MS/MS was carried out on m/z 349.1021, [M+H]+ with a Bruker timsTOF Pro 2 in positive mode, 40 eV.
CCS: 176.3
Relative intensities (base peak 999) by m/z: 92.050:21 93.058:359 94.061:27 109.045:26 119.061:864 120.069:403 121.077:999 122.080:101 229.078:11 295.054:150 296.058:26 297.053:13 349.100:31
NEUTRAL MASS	348.0944
DIAGNOSTIC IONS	109.045 = fluorobenzyl
FORMULA	C17H17FN2O3S
SMILES	c1cc2c(cn1)CCN2S(=O)(=O)c1cc(F)ccc1OCC1CC1
NAME	1-[2-(cyclopropylmethoxy)-5-fluorobenzenesulfonyl]-1H,2H,3H-pyrrolo[3,2-c]pyridine
